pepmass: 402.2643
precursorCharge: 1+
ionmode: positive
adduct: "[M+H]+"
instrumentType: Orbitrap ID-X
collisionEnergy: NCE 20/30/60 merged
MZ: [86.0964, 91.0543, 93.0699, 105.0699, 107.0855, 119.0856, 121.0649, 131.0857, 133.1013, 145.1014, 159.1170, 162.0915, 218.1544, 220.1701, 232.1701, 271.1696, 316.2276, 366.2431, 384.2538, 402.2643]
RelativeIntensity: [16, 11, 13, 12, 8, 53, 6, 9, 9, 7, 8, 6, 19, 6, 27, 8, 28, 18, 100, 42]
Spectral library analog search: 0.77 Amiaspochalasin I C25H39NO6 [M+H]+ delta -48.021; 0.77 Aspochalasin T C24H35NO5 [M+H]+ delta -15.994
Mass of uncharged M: 401.2566
Which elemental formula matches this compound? C24H35NO4
Chemical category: Isoindoles and derivatives / Isoindolines
Predicted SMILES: CC1=CC2C=C(C)C(C)C3C(CC(C)C)NC(=O)C23OC(=O)C=CCC(O)CC1
